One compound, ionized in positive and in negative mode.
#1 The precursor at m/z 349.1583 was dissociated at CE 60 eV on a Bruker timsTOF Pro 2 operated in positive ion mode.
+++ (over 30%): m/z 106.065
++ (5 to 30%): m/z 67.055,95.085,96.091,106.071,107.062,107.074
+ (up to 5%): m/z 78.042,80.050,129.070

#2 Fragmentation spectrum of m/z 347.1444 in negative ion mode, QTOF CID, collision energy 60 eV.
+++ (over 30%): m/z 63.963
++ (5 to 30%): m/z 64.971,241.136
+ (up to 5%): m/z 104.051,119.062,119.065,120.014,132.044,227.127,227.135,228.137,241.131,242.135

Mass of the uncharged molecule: 348.1510 from 349.1583 as [M+H]+, 348.1517 from 347.1444 as [M-H]-.
Best-fit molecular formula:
C18H24N2O3S
Interpreted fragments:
from the [M-H]- precursor, 64.971 HO2S-, 63.963 O2S-
Report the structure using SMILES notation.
C=CCNS(=O)(=O)Cc1ccc(NC(=O)C2CC3CCC2C3)cc1
Compound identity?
N-(4-{[(prop-2-en-1-yl)sulfamoyl]methyl}phenyl)bicyclo[2.2.1]heptane-2-carboxamide
